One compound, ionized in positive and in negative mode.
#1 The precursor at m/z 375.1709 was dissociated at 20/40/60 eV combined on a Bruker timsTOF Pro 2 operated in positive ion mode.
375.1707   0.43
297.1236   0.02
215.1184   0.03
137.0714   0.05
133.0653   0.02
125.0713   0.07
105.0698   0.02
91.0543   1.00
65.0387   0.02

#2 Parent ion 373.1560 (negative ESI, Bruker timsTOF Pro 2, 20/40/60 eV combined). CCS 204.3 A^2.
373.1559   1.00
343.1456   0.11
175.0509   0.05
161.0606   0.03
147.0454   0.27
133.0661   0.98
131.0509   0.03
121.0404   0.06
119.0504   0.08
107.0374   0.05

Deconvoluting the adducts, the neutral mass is 374.1636 from 375.1709 as [M+H]+, 374.1633 from 373.1560 as [M-H]-.
1. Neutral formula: C23H22N2O3
2. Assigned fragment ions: from the [M-H]- precursor, 343.1456 C22H19N2O2-; 147.0454 C9H7O2-; 133.0661 C9H9O-; 121.0404 C6H5N2O-; 119.0504 C8H7O-
3. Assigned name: N-{[2-(benzyloxy)pyridin-4-yl]methyl}-3,4-dihydro-2H-1-benzopyran-3-carboxamide
4. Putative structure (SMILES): O=C(NCc1ccnc(OCc2ccccc2)c1)C1COc2ccccc2C1
